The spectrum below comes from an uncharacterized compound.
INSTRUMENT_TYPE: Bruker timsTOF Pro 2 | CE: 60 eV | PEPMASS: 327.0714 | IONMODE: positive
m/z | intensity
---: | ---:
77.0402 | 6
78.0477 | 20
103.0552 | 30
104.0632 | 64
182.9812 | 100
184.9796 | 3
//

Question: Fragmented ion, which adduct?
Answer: [M+H]+
Question: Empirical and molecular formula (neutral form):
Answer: C14H19BrN2O2
Question: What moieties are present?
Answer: amide, methoxy, tertiary amine, benzene ring, pyrrolidine, aryl bromide
Question: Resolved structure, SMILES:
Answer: COC1CC(C(N)=O)N(Cc2ccc(C)cc2Br)C1
